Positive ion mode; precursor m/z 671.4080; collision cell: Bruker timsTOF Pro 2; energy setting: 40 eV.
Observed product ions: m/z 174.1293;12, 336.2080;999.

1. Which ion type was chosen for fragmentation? [2M+H]+
2. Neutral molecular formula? C21H25N3O
3. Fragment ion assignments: 336.2080 C21H26N3O+
4. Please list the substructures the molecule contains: amide; benzene ring; piperidine; pyrimidine
5. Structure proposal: Cc1ncc(C(=O)N2CCC(c3ccccc3)CC2C)c(C2CC2)n1
6. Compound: 4-cyclopropyl-2-methyl-5-(2-methyl-4-phenylpiperidine-1-carbonyl)pyrimidine
